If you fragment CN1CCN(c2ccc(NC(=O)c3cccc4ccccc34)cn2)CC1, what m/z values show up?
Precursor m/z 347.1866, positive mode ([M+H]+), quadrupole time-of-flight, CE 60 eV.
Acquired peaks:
dominant: m/z 127.0551 155.0501
intermediate: m/z 108.0690 119.0250 135.0800 136.0876 137.0717 162.0671
minor: m/z 81.0571 93.0454 106.0535 107.0608 134.0719 134.0850 135.0565 290.1293
